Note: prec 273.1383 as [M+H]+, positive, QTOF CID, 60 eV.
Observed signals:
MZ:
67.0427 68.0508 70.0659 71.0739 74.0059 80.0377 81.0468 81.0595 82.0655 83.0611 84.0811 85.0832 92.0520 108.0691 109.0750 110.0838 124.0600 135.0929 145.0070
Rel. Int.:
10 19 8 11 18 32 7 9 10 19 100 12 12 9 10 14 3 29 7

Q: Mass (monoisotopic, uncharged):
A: 272.1307
Q: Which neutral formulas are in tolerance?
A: C9H14F2N8 (+0.3 ppm), C11H17F5N2 (-0.6 ppm), C11H20N4O2S (+1.2 ppm), C8H18F2N4O4 (+5.2 ppm); 17 CHNOPSFCl formulas within 10 ppm
Q: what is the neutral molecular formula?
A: C11H20N4O2S
Q: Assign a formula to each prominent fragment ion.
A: 110.0838 C6H10N2+; 84.0811 C5H10N+; 83.0611 C4H7N2+; 82.0655 C5H8N+; 80.0377 C4H4N2+; 74.0059 C2H4NS+; 71.0739 C4H9N+; 68.0508 C4H6N+
Q: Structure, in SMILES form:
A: CCn1cc(S(=O)(=O)N2CC(N(C)C)C2)nc1C
